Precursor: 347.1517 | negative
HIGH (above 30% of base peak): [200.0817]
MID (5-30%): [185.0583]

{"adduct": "[M-H]-", "neutral_mass": "348.1586", "formula": "C20H20N4O2", "smiles": "CCc1cc(=O)n(CC(=O)Nc2ccccc2C)c(-c2ccncc2)n1", "instrument": "Orbitrap ID-X", "collision_energy": "60% (normalized)"}
